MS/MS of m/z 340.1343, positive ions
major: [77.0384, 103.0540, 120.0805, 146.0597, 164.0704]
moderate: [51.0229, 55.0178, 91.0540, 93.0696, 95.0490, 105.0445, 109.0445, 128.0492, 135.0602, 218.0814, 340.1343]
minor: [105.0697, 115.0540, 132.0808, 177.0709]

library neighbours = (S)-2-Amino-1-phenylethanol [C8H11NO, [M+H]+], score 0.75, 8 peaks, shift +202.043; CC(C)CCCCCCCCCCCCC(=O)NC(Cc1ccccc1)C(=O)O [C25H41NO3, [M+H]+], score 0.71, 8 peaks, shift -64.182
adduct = [M+H-H2O]+
formula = C20H20FNO4
precursor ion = C20H19FNO3+
fragments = 164.0704 C9H10NO2+, 146.0597 C9H8NO+, 128.0492 C9H6N+, 120.0805 C8H10N+, 103.0540 C8H7+, 91.0540 C7H7+, 77.0384 C6H5+, 51.0229 C4H3+
smiles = O=C(CCCC(O)c1ccc(F)cc1)N1C(=O)OCC1c1ccccc1
instrument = Orbitrap ID-X, MSn scans merged into one pseudo-MS2
collision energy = merged NCE 15/20/40/60
